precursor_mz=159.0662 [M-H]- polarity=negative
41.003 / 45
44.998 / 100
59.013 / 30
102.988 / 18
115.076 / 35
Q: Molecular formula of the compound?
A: C7H12O4
Q: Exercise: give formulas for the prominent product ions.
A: 115.076 C6H11O2-, 44.998 CHO2-, 41.003 C2HO-
Q: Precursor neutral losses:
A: CO2 (carbon dioxide) to 115.076
Q: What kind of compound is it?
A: Lipids and lipid-like molecules > Fatty Acyls > Fatty acids and conjugates
Q: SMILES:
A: CC(C)(CC(=O)O)CC(=O)O
Q: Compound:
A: 3,3-DIMETHYLGLUTARIC ACID
Q: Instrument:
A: Orbitrap ID-X
Q: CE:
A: NCE 60%
